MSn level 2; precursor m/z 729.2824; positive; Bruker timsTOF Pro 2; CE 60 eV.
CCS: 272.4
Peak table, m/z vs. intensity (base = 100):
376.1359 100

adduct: [2M+Na]+
formula: C18H24FNO3S
rdbe: 7
